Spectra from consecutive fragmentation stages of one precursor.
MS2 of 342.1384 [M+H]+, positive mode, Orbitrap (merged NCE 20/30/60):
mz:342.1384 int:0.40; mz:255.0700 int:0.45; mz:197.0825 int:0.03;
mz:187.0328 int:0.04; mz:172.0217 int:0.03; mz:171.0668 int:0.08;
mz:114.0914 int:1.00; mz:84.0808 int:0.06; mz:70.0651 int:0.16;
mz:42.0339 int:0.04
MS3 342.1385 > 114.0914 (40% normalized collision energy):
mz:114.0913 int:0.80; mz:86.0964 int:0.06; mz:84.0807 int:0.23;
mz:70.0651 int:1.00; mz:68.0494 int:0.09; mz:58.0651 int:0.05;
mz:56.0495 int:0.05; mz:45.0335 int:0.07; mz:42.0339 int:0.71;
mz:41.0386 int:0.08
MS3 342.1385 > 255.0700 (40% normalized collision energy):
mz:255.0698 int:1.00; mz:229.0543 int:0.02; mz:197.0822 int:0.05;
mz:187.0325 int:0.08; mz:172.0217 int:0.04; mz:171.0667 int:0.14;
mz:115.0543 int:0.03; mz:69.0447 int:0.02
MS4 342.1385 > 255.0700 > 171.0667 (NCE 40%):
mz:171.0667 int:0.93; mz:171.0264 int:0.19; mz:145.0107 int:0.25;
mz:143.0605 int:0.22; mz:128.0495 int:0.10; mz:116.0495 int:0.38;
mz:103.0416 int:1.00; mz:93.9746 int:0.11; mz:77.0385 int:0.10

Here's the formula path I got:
C17H20N5OS+ -(C11H8N4S)-> C6H12NO+
C17H20N5OS+ -(C4H9NO)-> C13H11N4S+
FORMULA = C17H19N5OS
SMILES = c1ccccc1-c1cc(SCCN2CCOCC2)n2ncnc2n1
